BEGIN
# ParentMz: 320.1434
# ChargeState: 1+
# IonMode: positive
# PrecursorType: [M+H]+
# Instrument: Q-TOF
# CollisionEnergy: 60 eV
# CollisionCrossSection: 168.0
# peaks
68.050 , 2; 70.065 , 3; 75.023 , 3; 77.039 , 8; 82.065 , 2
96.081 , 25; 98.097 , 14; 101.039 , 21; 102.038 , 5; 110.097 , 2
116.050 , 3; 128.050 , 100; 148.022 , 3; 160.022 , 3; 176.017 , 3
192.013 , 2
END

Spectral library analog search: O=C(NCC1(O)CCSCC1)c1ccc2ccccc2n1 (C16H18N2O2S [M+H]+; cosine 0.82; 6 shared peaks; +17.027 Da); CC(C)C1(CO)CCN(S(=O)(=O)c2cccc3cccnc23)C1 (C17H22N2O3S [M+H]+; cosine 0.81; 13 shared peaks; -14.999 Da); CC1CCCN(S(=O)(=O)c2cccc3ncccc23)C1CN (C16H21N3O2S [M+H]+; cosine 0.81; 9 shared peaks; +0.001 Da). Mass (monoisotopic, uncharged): 319.1354. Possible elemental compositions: C16H21N3O2S (+2.1 ppm), C13H23Cl2N5 (+9.6 ppm), C14H20F3N3S (+9.8 ppm), C13H22F5NS (-10.0 ppm); 43 CHNOPSFCl formulas within 10 ppm. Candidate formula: C16H21N3O2S. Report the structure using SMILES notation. CC1CCCN(S(=O)(=O)c2cccc3cccnc23)C1CN.
